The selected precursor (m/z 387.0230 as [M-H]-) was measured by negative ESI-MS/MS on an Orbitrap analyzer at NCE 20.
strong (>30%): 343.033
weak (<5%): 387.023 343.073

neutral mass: 388.0310
formula: C19H17BrO4
precursor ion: C19H16BrO4-
smiles: COc1cccc(C(C)(C)c2oc3cc(Br)ccc3c2C(=O)O)c1
